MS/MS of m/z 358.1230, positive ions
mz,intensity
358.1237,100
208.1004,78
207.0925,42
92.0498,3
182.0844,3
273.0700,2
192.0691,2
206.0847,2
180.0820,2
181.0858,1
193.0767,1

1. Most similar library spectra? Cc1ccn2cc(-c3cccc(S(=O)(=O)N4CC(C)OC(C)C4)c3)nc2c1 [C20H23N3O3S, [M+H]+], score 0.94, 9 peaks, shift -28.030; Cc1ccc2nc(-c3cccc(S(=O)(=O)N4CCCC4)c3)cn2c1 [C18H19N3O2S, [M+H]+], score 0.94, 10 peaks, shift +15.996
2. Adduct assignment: [M+H]+
3. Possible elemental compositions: C15H26ClF2NS2 (-1.7 ppm), C18H19N3O3S (+2.8 ppm), C12H20N7O2PS (+5.7 ppm), C15H21Cl2N5O (+9.5 ppm); 86 CHNOPSFCl formulas within 10 ppm
4. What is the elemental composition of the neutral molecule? C18H19N3O3S
5. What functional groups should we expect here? sulfonamide; benzene ring; pyridine; morpholine; imidazole
6. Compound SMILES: Cc1ccc2nc(-c3cccc(S(=O)(=O)N4CCOCC4)c3)cn2c1
7. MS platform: Bruker timsTOF Pro 2
8. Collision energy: stepped 20/40/60 eV
9. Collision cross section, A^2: 191.8
